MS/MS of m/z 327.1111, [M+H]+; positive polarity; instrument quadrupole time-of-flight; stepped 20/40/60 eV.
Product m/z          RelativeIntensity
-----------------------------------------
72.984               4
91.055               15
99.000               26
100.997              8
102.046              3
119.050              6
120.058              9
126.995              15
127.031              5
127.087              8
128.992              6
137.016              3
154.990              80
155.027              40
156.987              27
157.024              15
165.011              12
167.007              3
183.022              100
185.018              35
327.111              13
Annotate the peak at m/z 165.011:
C9H6ClO+
Deduce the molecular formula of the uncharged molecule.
C15H19ClN2O4
Functional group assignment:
amide; alcohol; benzene ring; piperidine; aryl chloride
Structure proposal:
CCOc1cc(Cl)ccc1C(=O)N1CCCC(O)(C(N)=O)C1
Common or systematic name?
1-(4-chloro-2-ethoxybenzoyl)-3-hydroxypiperidine-3-carboxamide
